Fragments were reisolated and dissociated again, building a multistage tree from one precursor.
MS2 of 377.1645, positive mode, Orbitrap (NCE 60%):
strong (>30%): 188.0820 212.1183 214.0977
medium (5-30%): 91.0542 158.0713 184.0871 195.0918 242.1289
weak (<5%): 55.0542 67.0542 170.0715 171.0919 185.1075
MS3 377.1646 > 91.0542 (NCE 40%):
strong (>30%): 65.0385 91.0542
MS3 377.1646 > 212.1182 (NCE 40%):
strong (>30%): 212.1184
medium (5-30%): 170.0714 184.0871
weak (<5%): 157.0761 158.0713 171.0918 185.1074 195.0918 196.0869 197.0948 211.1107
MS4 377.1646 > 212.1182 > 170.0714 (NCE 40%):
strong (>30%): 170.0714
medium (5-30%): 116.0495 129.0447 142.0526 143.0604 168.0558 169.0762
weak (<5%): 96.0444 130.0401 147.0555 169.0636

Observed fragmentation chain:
C18H25N4O3S+ -(C5H11NO3S)-> C13H14N3+ -(C3H6)-> C10H8N3+
Adduct: [M+H]+
Formula: C18H24N4O3S
Smiles: CN(C1CCCN(c2nc3c(cc2C#N)COCC3)C1)S(=O)(=O)C1CC1
